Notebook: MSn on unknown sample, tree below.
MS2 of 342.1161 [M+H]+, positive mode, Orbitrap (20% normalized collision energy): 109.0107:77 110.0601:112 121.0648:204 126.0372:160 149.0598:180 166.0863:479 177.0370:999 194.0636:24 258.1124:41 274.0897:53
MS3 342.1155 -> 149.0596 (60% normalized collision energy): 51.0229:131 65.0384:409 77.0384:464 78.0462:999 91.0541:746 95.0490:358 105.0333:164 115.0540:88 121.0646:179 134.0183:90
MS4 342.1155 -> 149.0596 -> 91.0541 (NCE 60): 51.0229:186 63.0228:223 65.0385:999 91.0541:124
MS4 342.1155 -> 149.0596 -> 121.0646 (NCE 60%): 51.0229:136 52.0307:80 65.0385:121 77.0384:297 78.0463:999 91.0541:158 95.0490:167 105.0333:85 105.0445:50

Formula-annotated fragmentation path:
C19H20NO3S+ -(C10H11NOS)-> C9H9O2+ -(C2H2O2)-> C7H7+
C19H20NO3S+ -(C10H11NOS)-> C9H9O2+ -(CO)-> C8H9O+
1. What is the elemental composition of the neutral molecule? C19H19NO3S
2. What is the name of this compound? N-[2-(furan-2-yl)-2-(thiophen-2-yl)ethyl]-2-(3-methoxyphenyl)acetamide
3. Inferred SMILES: c1cc(CC(=O)NCC(c2ccco2)c2cccs2)cc(OC)c1
